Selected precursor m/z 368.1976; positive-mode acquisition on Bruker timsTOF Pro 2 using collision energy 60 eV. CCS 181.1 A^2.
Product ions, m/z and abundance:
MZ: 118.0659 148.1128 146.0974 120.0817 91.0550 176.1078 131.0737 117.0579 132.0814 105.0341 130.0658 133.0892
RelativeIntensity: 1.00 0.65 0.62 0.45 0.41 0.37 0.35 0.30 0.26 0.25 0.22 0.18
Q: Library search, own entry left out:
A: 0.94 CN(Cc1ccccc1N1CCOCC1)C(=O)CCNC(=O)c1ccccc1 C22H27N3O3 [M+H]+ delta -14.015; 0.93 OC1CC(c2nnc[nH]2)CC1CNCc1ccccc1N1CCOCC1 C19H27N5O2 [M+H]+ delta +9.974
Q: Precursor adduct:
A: [M+H]+
Q: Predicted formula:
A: C21H25N3O3
Q: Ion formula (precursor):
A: C21H26N3O3+
Q: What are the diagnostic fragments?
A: 105.0341 = benzoyl, 91.0550 = benzyl/tropylium
Q: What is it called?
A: N-methyl-N-{[2-(morpholin-4-yl)phenyl]methyl}-2-(phenylformamido)acetamide
Q: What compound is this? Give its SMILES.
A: CN(Cc1ccccc1N1CCOCC1)C(=O)CNC(=O)c1ccccc1
